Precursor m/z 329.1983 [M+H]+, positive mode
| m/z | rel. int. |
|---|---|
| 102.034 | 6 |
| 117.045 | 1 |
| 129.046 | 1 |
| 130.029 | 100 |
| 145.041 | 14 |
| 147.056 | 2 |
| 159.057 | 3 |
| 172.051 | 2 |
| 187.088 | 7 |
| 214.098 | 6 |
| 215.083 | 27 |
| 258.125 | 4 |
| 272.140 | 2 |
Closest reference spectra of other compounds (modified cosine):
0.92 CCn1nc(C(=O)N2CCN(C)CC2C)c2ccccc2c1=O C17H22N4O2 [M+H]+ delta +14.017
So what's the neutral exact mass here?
328.1899
Give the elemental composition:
C18H24N4O2
Write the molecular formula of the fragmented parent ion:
C18H25N4O2+
Note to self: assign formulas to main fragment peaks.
215.083 C12H11N2O2+; 214.098 C12H12N3O+; 187.088 C11H11N2O+; 145.041 C8H5N2O+; 130.029 C8H4NO+
SMILES:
CCCn1nc(C(=O)N2CCN(C)CC2C)c2ccccc2c1=O
Instrument:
Bruker timsTOF Pro 2
Collision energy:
40 eV
Collision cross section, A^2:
178.2
